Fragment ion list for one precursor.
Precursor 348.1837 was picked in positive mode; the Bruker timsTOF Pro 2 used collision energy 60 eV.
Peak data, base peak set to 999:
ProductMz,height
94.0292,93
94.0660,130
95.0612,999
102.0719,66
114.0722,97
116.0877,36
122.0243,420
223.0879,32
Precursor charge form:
[M+H]+
neutral_monoisotopic_mass:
347.1758
What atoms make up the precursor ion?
C17H23FN5O2+
Write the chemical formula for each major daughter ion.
223.0879 C11H12FN2O2+, 122.0243 C6H4NO2+, 116.0877 C6H11FN+, 114.0722 C6H9FN+, 102.0719 C5H9FN+, 94.0292 C5H4NO+
Which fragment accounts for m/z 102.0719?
C5H9FN+
The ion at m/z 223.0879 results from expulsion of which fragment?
C6H11N3
Which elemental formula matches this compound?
C17H22FN5O2
Degrees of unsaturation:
9
Substructure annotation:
amide; phenol; tertiary amine; pyridine; pyrrolidine; imidazole
SMILES:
CN(CC1CC(F)CN1Cc1nccn1C)C(=O)c1cccnc1O
